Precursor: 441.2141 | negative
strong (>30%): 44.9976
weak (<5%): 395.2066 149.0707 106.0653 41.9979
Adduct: [M+HCOO]-
Formula: C22H28N4O3
Fragments: 44.9976 CHO2-
Groups: tertiary amine; urea; benzene ring; piperazine
Smiles: Cc1ccc(NC(=O)NCC(c2ccc3c(c2)OCO3)N2CCN(C)CC2)cc1
Instrument: Orbitrap ID-X
Collision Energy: 15% (normalized)
